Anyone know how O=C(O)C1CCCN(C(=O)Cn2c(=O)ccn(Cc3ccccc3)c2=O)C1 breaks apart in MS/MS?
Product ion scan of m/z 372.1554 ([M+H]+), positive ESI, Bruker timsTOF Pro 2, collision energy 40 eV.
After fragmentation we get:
M/Z,Relative
91.055,100
96.009,8
120.082,48
130.087,12
215.082,55
243.077,5
Ion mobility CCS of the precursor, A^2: 182.4
